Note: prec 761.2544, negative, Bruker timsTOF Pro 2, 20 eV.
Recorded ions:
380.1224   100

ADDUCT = [2M-H]-
FORMULA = C16H23N5O2S2
